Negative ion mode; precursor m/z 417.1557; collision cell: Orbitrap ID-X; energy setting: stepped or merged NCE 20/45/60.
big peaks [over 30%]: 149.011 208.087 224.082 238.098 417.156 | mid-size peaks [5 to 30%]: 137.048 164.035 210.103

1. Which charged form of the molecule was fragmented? [M-H]-
2. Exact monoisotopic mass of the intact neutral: 418.1641
3. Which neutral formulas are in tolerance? C18H31ClN4OS2 (+0.5 ppm), C15H32ClN2O7P (-1.4 ppm), C15H32ClFN4O2S2 (-2.3 ppm), C23H22N4O4 (-2.7 ppm); 81 CHNOPSFCl formulas within 5 ppm
4. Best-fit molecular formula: C23H22N4O4
5. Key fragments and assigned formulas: 238.098 C14H12N3O-, 224.082 C13H10N3O-, 164.035 C8H6NO3-
6. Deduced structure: c1ccc2c(n1)n(-c1ccc(C)cc1)c(=O)n2CC(=O)Nc1cc(OC)ccc1OC
7. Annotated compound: N-(2,5-DIMETHOXYPHENYL)-2-[3-(4-METHYLPHENYL)-2-OXO-1H,2H,3H-IMIDAZO[4,5-B]PYRIDIN-1-YL]ACETAMIDE
